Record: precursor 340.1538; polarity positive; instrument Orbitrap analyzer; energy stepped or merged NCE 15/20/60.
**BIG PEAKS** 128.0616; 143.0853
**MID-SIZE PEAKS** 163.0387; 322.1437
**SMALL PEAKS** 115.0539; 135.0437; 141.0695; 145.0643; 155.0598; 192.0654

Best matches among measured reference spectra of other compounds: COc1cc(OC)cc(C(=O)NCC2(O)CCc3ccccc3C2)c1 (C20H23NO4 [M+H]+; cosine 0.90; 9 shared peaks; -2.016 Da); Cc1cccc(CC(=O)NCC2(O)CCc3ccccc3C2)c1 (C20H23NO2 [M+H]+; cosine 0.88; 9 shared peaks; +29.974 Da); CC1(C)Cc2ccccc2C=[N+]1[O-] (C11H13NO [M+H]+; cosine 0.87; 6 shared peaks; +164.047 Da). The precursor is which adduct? [M+H]+. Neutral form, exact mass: 339.1471. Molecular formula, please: C20H21NO4. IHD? 11. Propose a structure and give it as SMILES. COC(=O)c1ccc(C(=O)NCC2(O)CCc3ccccc3C2)cc1.
